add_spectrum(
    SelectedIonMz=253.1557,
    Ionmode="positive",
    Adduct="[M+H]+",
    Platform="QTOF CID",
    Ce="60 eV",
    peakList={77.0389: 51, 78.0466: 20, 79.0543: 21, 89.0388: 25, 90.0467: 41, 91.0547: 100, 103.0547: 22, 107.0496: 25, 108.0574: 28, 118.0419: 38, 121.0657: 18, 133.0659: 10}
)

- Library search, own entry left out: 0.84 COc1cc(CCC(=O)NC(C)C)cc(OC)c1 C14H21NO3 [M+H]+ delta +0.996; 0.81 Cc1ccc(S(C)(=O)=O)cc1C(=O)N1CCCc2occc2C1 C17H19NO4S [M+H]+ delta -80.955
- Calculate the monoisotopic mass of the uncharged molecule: 252.1474
- Which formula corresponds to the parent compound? C13H20N2O3
- Inferred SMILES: COc1cccc(C(CO)NC(=O)NC(C)C)c1
- Assigned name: 1-[2-hydroxy-1-(3-methoxyphenyl)ethyl]-3-(propan-2-yl)urea
